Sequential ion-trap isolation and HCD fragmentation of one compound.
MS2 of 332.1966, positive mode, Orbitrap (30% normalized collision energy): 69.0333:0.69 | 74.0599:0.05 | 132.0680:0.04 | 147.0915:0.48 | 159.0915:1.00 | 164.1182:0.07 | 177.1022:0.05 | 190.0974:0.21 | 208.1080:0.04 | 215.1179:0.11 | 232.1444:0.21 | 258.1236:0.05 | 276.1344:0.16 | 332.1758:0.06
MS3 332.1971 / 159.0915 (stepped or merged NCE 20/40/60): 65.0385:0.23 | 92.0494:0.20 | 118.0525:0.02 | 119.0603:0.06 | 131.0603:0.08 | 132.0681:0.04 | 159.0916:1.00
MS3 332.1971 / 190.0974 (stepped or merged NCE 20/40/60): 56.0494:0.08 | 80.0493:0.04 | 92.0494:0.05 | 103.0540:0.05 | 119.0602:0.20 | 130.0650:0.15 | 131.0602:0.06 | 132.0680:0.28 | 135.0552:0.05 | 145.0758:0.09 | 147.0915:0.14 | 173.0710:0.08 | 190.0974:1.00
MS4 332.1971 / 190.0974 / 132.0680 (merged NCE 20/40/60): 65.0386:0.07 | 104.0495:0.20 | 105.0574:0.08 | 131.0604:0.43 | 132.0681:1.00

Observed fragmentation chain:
C18H26N3O3+, minus C8H15NO3 gives C10H11N2+
C18H26N3O3+, minus C8H14O2 gives C10H12N3O+, minus C2H4NO gives C8H8N2+
Question: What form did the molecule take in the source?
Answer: [M+H]+
Question: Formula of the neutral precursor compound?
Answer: C18H25N3O3
Question: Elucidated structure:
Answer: CC(C)(C)OC(=O)N1CC(Nc2ccccc2NC(=O)C2CC2)C1
